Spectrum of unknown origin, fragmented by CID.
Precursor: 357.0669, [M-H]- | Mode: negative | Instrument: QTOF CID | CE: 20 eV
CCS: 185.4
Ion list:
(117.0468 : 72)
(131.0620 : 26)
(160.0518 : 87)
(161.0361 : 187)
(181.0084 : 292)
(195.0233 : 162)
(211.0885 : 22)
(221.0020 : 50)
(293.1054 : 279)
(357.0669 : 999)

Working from [M-H]-: M = 357.0669 + 1.0073 = 358.0742 Da.
Exam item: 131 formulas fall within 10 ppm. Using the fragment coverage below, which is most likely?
C9H20ClN6O3PS -0.6 ppm, 93%
C13H15FN4O5S -1.5 ppm, 100%
C16H14N4O4S +1.7 ppm, 100%
Fragment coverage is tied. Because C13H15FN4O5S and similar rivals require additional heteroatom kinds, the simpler C16H14N4O4S is chosen (+1.7 ppm; RDBE 12).
Which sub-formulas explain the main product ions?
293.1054 C16H13N4O2-, loss of sulfur dioxide (O2S)
195.0233 C8H7N2O2S-, loss of C8H6N2O2
181.0084 C7H5N2O2S-, loss of C9H8N2O2
161.0361 C8H5N2O2-, loss of C8H8N2O2S
160.0518 C8H6N3O-, loss of C8H7NO3S
Fragment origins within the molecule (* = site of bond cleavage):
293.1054 *c1ccccc1N=CN(*)CC(=O)Nc1ccc(C(N)=O)cc1
195.0233 *CN1C=Nc2ccccc2S1(=O)=O
181.0084 *N1C=Nc2ccccc2S1(=O)=O
161.0361 *C(=O)Nc1ccc(C(N)=O)cc1
Matched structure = 4-[2-(1,1-dioxo-2H-1lambda6,2,4-benzothiadiazin-2-yl)acetamido]benzamide, C16H14N4O4S, c1cc(C(N)=O)ccc1NC(=O)CN1C=Nc2ccccc2S1(=O)=O
